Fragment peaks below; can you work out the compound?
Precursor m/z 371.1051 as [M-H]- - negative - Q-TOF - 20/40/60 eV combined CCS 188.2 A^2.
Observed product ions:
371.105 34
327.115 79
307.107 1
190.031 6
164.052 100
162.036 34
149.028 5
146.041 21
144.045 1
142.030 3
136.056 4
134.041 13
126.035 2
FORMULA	C19H17FN2O5
SMILES	COc1ccc(CNC(=O)C2CC(=O)Nc3cc(F)ccc32)cc1C(=O)O
